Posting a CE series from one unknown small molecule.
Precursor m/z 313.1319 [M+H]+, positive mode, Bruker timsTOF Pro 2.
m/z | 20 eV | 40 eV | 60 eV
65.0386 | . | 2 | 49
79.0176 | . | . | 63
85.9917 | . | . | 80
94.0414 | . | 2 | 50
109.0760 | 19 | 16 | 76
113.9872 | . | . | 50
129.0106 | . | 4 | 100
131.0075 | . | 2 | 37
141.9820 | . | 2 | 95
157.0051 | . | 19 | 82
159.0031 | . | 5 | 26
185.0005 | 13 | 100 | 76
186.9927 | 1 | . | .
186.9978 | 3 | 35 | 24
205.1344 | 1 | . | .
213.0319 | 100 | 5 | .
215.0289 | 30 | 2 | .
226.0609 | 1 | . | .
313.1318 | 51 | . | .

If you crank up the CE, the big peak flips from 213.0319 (C10H10ClO3+) to 129.0106 (C6H6ClO+).
FORMULA: C15H21ClN2O3
SMILES: CCOc1c(Cl)cc(C(=O)N2CCC(CN)C2)cc1OC
